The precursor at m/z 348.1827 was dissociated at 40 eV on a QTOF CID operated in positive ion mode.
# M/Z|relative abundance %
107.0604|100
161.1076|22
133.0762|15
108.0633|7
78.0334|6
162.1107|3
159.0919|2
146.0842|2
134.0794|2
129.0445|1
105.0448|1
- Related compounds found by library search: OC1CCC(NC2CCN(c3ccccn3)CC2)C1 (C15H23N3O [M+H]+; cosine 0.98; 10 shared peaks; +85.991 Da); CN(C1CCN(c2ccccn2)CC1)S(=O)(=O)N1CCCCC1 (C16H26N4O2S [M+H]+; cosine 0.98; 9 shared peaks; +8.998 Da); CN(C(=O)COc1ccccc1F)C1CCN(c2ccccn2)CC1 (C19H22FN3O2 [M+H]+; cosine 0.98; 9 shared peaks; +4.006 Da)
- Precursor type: [M+H]+
- What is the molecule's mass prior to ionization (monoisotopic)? 347.1746
- Formulas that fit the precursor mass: C20H21N5O (+2.3 ppm), C15H27FN3O3P (-5.7 ppm), C19H25NO5 (+6.2 ppm), C17H31ClNO2P (-7.7 ppm), C13H28ClF2N3O3 (-9.5 ppm); 39 CHNOPSFCl formulas within 10 ppm
- State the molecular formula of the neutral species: C20H21N5O
- Suggested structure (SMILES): CN(C(=O)c1cnc2ccccc2n1)C1CCN(c2ccccn2)CC1
